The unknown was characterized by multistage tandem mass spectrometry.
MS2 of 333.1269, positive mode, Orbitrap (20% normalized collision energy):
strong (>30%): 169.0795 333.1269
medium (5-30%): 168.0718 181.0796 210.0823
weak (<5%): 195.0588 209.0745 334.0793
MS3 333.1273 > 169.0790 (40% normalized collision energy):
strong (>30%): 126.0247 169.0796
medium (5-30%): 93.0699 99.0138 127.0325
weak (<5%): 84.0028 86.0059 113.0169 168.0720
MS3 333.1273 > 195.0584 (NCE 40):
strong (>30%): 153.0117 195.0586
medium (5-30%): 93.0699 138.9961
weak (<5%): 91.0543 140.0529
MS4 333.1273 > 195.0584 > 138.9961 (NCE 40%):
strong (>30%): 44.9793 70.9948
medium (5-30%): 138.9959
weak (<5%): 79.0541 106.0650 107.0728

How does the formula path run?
C17H21N2O3S+ -(C9H8O3)-> C8H13N2S+
C17H21N2O3S+ -(C8H10O2)-> C9H11N2OS+ -(C4H8)-> C5H3N2OS+
{"adduct": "[M+H]+", "formula": "C17H20N2O3S", "smiles": "COc1ccc(OCC(=O)Nc2nc3c(s2)CC(C)CC3)cc1"}
